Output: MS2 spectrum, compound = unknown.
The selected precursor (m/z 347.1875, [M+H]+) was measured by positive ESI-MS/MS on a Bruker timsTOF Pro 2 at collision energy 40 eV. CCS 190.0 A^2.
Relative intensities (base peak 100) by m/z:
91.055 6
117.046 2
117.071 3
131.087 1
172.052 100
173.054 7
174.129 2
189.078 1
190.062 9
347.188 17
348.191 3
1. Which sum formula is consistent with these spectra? C21H22N4O
2. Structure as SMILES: O=C(c1ncn(-c2ccccc2)n1)N1CCC(Cc2ccccc2)CC1
